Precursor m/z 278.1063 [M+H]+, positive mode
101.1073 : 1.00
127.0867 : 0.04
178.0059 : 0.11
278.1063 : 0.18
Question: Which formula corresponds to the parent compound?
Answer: C14H16ClN3O
Question: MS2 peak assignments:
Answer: 178.0059 C9H5ClNO+; 127.0867 C6H11N2O+; 101.1073 C5H13N2+
Question: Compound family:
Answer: Organoheterocyclic compounds > Indoles and derivatives > Indolecarboxylic acids and derivatives
Question: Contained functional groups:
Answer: amide; tertiary amine; benzene ring; indole; piperazine; aryl chloride
Question: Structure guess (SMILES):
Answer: CN1CCN(C(=O)c2cc3cc(Cl)ccc3[nH]2)CC1
Question: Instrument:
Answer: Orbitrap ID-X
Question: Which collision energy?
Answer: NCE 20%
